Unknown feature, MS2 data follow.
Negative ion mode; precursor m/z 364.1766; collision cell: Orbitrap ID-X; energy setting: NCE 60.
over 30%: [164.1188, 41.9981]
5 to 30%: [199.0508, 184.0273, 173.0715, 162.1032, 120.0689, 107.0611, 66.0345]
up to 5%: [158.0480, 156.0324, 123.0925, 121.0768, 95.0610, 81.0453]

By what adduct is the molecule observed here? [M-H]-. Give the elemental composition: C20H23N5O2. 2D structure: Cc1[nH]ncc1C1CCN(C(=O)Nc2ccc3ccc(=O)n(C)c3c2)CC1.
